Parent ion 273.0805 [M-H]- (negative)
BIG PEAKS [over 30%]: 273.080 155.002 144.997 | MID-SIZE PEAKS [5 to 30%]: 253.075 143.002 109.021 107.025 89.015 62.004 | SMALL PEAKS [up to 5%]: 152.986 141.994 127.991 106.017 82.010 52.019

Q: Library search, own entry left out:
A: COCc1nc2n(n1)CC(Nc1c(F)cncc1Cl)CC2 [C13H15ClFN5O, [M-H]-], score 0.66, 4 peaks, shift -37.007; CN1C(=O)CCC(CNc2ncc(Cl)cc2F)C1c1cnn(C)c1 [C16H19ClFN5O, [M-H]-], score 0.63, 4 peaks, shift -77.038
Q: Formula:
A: C12H16ClFN2O2
Q: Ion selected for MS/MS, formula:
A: C12H15ClFN2O2-
Q: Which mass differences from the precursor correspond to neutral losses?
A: FH (hydrogen fluoride) to 253.075
Q: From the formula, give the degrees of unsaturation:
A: 5
Q: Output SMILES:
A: OC1(CCNc2c(F)cncc2Cl)CCOCC1
Q: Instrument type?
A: Orbitrap ID-X, MSn scans merged into one pseudo-MS2
Q: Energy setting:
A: stepped or merged NCE 20/30/40/60
